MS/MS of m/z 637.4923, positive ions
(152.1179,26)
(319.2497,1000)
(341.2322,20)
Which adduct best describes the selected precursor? [2M+H]+. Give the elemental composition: C18H30N4O. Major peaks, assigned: 319.2497 C18H31N4O+. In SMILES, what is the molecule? CCCC(NC(=O)N1CCCc2c(cnn2C)C1)C1CCCC1. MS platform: Bruker timsTOF Pro 2. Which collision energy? 20 eV. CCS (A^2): 256.0.
